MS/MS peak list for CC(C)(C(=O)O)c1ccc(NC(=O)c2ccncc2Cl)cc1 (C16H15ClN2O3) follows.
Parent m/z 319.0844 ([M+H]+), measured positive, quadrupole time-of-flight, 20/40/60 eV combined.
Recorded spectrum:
**HIGH (over 30%)** 319.0855, 273.0792, 139.9901, 233.0480, 113.0030
**MID (5 to 30%)** 111.9953, 114.0108, 135.0814, 78.0344, 107.0495, 84.9845, 134.0968
**LOW (up to 5%)** 130.0058, 215.0374, 95.0497, 77.0391, 106.0656, 118.0655
CCS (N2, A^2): 170.2
